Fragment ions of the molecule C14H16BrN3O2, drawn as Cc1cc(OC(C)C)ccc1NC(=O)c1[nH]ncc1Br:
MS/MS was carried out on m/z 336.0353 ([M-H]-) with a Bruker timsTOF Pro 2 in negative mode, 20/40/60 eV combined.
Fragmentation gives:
M/Z:
336.035,144.941,292.980,78.918,117.930,171.928,116.922,170.048
height:
100,59,52,36,16,11,7,6
assignment:
C14H15BrN3O2-,C3H2BrN2-,C11H8BrN3O2-,Br-,-,C4HBrN2O-,-,-
Collision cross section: 177.7
